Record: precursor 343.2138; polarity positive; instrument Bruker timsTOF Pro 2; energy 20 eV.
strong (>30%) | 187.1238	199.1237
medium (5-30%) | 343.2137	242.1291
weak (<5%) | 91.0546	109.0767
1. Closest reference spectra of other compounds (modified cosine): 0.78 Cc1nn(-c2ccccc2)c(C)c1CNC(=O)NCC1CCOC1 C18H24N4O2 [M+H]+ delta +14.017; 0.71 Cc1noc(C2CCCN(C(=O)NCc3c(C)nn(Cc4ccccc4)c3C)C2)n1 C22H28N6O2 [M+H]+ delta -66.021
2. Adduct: [M+H]+
3. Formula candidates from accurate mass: C16H27FN4O3 (-0.6 ppm), C18H31ClN2O2 (-2.6 ppm), C19H26N4O2 (+2.8 ppm), C16H30N4O2S (-7.1 ppm), C17H25F3N4 (+9.9 ppm); 33 CHNOPSFCl formulas within 10 ppm
4. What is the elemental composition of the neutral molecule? C19H26N4O2
5. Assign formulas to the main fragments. 242.1291 C14H16N3O+, 199.1237 C13H15N2+, 187.1238 C12H15N2+, 91.0546 C7H7+
6. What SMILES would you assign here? Cc1nn(Cc2ccccc2)c(C)c1CNC(=O)NCC1(O)CCC1
